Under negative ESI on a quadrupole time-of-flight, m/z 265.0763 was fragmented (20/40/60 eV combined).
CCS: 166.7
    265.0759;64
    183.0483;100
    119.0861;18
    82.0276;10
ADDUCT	[M-H]-
FORMULA	C11H14N4O2S
SMILES	Cc1cc(C)cc(C)c1S(=O)(=O)Nc1ncn[nH]1
